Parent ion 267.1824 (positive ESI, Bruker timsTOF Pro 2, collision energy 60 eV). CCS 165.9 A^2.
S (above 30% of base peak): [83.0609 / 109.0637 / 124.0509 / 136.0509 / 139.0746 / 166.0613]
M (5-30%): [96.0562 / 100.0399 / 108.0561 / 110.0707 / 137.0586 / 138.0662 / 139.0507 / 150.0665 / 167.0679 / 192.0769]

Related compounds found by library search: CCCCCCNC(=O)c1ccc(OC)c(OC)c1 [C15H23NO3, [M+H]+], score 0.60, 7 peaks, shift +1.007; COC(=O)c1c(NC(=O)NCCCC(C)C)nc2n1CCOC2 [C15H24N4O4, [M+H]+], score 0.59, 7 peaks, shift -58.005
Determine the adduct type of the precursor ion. [M+H]+
Anyone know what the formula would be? C13H22N4O2
Predicted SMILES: COc1cc(OC)nc(N2CCN(C(C)C)CC2)n1
